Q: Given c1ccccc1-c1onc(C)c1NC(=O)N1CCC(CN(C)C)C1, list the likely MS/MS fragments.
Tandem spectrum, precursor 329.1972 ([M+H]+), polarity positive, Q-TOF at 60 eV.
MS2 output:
Dominant at m/z 77.0394 [C6H5+], 84.0814 [C5H10N+], 105.0338, 114.0350 [C8H4N+], 128.0502 [C9H6N+], 130.0662 [C9H8N+], 156.0457 [C10H6NO+].
Intermediate at m/z 155.1190 [C8H15N2O+].
